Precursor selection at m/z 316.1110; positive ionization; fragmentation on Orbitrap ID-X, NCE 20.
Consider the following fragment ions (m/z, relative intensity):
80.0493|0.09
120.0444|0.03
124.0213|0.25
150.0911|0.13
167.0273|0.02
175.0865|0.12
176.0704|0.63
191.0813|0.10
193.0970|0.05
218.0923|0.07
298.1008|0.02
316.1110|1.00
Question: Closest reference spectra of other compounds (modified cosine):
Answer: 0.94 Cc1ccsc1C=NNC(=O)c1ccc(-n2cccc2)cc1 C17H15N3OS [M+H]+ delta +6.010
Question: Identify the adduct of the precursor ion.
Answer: [M+H]+
Question: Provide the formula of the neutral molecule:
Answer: C16H17N3O2S
Question: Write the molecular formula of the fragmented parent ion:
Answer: C16H18N3O2S+
Question: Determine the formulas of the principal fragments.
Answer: 176.0704 C10H10NO2+, 150.0911 C9H12NO+, 124.0213 C6H6NS+
Question: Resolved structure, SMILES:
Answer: CCC(=O)Nc1ccc(C(=O)NN=Cc2sccc2C)cc1
